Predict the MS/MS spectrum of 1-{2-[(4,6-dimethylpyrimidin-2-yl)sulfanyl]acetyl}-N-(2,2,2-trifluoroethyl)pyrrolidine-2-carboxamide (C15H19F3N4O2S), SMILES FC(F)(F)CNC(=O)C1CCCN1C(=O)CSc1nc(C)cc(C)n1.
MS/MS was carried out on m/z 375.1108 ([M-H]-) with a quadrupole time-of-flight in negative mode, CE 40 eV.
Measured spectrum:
strong (over 30%): 195.0747. medium (5 to 30%): 175.0692 / 139.0336 / 68.9964 / 135.0570. weak (up to 5%): 125.0713 / 98.0209.
